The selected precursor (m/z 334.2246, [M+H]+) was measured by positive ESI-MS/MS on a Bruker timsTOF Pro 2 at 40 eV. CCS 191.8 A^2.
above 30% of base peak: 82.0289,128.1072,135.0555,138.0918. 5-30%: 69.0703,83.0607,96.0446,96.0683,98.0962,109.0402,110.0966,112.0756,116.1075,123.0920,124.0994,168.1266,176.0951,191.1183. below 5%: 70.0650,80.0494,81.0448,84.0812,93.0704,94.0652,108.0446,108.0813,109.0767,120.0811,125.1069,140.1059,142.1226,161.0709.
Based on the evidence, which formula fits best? C17H27N5O2. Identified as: (2R,6S)-4-({1-[(2-tert-butyl-1,3-oxazol-4-yl)methyl]-1H-1,2,3-triazol-4-yl}methyl)-2,6-dimethylmorpholine. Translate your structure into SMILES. CC1CN(Cc2cn(Cc3coc(C(C)(C)C)n3)nn2)CC(C)O1.
